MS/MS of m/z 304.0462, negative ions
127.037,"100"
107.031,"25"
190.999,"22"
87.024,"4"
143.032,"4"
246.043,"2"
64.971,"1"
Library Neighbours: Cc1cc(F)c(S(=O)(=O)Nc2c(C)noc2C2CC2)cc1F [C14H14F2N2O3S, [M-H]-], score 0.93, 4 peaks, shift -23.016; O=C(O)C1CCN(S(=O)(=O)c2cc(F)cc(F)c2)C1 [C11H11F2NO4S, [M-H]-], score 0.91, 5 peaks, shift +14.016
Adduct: [M-H]-
Formula: C12H13F2NO4S
Smiles: c1ccc(S(=O)(=O)N(CC=C)CC(=O)O)cc1C(F)F
Instrument: Bruker timsTOF Pro 2
Collision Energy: 40 eV
Ccs: 160.8
